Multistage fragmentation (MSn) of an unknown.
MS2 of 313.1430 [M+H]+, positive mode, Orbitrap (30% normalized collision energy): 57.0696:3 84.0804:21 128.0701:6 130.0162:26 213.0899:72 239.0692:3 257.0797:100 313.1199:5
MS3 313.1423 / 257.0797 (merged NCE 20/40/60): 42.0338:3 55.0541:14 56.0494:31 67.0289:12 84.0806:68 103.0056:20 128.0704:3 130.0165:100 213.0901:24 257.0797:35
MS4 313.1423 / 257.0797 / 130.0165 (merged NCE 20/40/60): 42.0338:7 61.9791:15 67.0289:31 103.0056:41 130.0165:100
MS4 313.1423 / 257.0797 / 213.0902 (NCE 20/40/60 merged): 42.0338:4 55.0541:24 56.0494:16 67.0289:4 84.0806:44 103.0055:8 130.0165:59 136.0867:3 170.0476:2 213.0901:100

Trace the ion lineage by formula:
C14H22ClN4O2+, minus C4H8 gives C10H14ClN4O2+, minus C6H9NO2 gives C4H5ClN3+
C14H22ClN4O2+, minus C4H8 gives C10H14ClN4O2+, minus CO2 gives C9H14ClN4+
formula	C14H21ClN4O2
smiles	CC(C)(C)OC(=O)N1CCC(Nc2cc(Cl)ncn2)CC1
